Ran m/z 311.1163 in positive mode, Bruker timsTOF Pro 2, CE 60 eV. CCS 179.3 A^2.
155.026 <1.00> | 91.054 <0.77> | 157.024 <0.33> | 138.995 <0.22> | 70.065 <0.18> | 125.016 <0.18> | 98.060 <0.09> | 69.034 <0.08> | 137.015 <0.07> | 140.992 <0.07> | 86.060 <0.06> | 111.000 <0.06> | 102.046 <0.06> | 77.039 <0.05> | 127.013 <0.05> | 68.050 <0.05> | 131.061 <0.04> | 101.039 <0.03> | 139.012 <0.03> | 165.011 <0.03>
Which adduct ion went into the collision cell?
[M+H]+
Anyone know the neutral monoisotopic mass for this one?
310.1084
Predicted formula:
C15H19ClN2O3
Product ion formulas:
155.026 C8H8ClO+, 137.015 C8H6Cl+, 125.016 C7H6Cl+, 98.060 C5H8NO+, 91.054 C7H7+, 86.060 C4H8NO+, 70.065 C4H8N+, 69.034 C4H5O+
Telltale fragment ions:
125.016 = chlorobenzyl; 91.054 = benzyl/tropylium; 77.039 = phenyl; 70.065 = pyrrolinium (proline/pyrrolidine immonium)
Exam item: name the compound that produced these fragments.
methyl (3S)-3-(4-chlorophenyl)-3-[(pyrrolidin-3-yl)formamido]propanoate
Resolved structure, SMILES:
COC(=O)CC(NC(=O)C1CCNC1)c1ccc(Cl)cc1
